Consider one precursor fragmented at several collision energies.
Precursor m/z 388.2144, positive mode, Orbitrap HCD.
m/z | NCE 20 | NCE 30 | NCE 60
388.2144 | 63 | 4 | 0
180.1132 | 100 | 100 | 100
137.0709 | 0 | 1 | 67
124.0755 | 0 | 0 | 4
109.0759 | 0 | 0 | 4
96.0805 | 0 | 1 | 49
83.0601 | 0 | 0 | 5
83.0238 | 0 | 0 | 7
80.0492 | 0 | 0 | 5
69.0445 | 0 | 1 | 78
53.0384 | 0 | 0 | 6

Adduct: [M+H]+
Fragments: 180.1132 C9H14N3O+, 137.0709 C7H9N2O+, 96.0805 C6H10N+, 69.0445 C3H5N2+
Formula: C20H26FN5O2
Smiles: Cc1noc(C2CCN(CC(=O)N3CCN(c4ccccc4F)CC3)CC2)n1
